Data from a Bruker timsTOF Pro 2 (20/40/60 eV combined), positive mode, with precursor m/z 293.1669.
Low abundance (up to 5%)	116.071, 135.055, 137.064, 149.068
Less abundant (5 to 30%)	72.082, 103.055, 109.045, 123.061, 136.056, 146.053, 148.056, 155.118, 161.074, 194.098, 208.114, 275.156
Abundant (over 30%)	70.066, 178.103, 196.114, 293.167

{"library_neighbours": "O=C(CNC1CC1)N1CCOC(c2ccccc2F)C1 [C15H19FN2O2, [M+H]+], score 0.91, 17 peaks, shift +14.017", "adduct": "[M+H]+", "formula": "C16H21FN2O2", "fragments": "208.114 C12H15FNO+; 196.114 C11H15FNO+; 178.103 C11H13FN+; 155.118 C8H15N2O+; 70.066 C4H8N+", "groups": "amide, secondary amine, benzene ring, morpholine, aryl fluoride", "name": "2-(cyclopropylamino)-1-[2-(4-fluorophenyl)-6-methylmorpholin-4-yl]ethan-1-one", "smiles": "CC1CN(C(=O)CNC2CC2)CC(c2ccc(F)cc2)O1"}
